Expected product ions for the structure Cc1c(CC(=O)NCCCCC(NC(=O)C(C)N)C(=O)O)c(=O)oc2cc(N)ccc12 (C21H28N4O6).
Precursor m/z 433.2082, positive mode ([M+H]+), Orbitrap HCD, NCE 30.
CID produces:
mz = np.array([188.071, 216.066, 362.172])
intensity = np.array([100, 79, 4])
annotation = ["C11H10NO2+", "C12H10NO3+", "C18H24N3O5+"]
